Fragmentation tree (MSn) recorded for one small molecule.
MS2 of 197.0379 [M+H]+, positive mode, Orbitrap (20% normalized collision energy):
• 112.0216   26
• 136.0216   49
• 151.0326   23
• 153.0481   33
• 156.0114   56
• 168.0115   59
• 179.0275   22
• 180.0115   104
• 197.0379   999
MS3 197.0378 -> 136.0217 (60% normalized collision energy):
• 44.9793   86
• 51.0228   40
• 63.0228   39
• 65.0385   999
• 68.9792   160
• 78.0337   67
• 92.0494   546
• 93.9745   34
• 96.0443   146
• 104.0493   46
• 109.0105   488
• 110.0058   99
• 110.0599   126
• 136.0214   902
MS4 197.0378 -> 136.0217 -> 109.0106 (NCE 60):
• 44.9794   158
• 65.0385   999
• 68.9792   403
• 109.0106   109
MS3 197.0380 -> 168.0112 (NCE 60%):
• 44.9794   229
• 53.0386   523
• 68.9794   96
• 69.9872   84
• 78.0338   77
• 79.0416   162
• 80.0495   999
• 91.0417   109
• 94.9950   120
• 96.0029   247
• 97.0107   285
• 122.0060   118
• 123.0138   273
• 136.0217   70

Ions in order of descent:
C8H9N2O2S+ -(CH3NO2)-> C7H6NS+ -(CHN)-> C6H5S+
C8H9N2O2S+ -(CH3N)-> C7H6NO2S+
Question: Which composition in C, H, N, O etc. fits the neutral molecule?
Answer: C8H8N2O2S
Question: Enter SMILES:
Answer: Cc1nn(C)c2sc(C(=O)O)cc12
